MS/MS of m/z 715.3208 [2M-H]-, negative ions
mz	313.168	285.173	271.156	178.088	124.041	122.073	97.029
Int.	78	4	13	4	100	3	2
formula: C18H22N4O4
name: 5-{[1-(2,6-dimethylpyrimidin-4-yl)piperidin-4-yl](methyl)carbamoyl}furan-2-carboxylic acid
smiles: Cc1cc(N2CCC(N(C)C(=O)c3ccc(C(=O)O)o3)CC2)nc(C)n1
instrument: Bruker timsTOF Pro 2
collision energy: 60 eV
ccs: 271.4
